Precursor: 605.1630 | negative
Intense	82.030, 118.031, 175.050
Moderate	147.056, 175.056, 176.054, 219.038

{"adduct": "[2M-H]-", "formula": "C14H13N3O5", "fragments": "175.050 C9H7N2O2-, 118.031 C7H4NO-, 82.030 C4H4NO-", "smiles": "O=C(NCC(=O)O)c1cccc(NC(=O)c2cc(C)on2)c1", "name": "2-{[3-(5-methyl-1,2-oxazole-3-amido)phenyl]formamido}acetic acid", "instrument": "Bruker timsTOF Pro 2", "collision_energy": "60 eV", "ccs": "245.9"}
